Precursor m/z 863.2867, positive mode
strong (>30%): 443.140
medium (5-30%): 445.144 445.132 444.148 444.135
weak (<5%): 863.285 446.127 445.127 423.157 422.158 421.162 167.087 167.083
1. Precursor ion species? [2M+Na]+
2. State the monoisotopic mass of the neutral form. 420.1508
3. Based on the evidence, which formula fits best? C24H24N2O3S
4. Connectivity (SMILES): O=C(NC(c1ccccc1)c1ccccc1)c1cccc(S(=O)(=O)N2CCCC2)c1
5. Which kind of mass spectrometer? Bruker timsTOF Pro 2
6. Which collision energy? 20/40/60 eV combined
7. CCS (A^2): 285.9
